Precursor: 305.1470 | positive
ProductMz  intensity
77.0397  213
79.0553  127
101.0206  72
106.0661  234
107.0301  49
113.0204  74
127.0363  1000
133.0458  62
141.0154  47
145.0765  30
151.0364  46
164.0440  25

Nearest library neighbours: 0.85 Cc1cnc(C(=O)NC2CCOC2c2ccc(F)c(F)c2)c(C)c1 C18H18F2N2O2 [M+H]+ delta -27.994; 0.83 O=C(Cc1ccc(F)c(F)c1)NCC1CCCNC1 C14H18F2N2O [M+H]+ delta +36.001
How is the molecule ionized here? [M+H]+
Top-ranked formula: C17H18F2N2O
Key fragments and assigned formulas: 141.0154 C7H3F2O+; 127.0363 C7H5F2+; 113.0204 C6H3F2+
Structure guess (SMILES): Cc1ccc(CNC2CCOC2c2ccc(F)c(F)c2)nc1
Which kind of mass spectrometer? Bruker timsTOF Pro 2
Collision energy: 60 eV
CCS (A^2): 165.8
